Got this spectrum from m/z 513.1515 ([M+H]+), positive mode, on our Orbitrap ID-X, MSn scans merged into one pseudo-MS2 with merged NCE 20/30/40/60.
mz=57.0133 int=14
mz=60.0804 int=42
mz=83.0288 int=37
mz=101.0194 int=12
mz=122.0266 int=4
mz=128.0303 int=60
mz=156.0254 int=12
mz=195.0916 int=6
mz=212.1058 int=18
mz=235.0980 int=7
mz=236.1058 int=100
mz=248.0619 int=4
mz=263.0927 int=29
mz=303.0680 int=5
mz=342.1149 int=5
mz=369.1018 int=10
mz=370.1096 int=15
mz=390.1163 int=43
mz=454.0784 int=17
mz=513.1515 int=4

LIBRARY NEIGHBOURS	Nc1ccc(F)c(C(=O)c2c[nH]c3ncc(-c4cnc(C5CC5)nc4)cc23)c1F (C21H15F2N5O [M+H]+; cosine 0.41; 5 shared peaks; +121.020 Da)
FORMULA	C24H22F2N6O3S
FRAGMENTS	390.1163 C21H14F2N5O+, 128.0303 C6H4F2N+, 60.0804 C3H10N+
CLASS	Carbonyl compounds
GROUPS	ketone, aniline nitrogen, sulfonamide, benzene ring, pyridine, pyrimidine, aryl fluoride
SMILES	CCN(C)S(=O)(=O)Nc1ccc(F)c(C(=O)c2c[nH]c3ncc(-c4cnc(C5CC5)nc4)cc23)c1F
